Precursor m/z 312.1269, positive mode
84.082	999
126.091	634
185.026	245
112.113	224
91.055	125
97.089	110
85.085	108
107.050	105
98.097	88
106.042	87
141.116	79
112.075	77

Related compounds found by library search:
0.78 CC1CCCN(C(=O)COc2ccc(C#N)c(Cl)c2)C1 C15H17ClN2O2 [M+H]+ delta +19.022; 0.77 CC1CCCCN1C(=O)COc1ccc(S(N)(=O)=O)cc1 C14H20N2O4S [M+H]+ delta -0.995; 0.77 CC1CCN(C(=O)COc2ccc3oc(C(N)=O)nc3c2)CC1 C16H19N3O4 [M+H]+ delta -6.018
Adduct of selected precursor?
[M+H]+
Give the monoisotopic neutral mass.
311.1191
Which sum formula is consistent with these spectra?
C15H21NO4S
Any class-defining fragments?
84.082 = tetrahydropyridinium (piperidine type)
Molecular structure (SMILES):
CC1CCCCN1C(=O)COc1ccc(S(C)(=O)=O)cc1
Which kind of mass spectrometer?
Bruker timsTOF Pro 2
Energy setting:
40 eV
Collision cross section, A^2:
247.6
